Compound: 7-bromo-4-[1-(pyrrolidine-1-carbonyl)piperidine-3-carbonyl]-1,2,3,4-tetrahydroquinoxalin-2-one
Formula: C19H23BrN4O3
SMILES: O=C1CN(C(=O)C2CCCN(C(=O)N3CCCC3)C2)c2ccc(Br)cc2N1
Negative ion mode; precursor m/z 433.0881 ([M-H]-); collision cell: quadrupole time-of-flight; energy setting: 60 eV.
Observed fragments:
Abundant [above 30% of base peak] at m/z 78.919	222.951.
Less abundant [5-30%] at m/z 210.951	194.957	209.943	224.967	375.081	223.959.
CCS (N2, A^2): 190.7
